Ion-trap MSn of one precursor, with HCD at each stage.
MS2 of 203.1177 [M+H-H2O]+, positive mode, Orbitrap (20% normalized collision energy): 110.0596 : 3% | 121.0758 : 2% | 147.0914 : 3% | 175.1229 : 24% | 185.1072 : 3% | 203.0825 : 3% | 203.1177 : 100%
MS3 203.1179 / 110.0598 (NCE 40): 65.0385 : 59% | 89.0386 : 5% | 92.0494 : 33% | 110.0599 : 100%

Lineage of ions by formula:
C12H15N2O+, minus C6H7N gives C6H8NO+
Formula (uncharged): C12H16N2O2. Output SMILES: Cc1ccc(N2CCCC(C(=O)O)C2)nc1. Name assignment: 1-(5-METHYLPYRIDIN-2-YL)PIPERIDINE-3-CARBOXYLIC ACID.
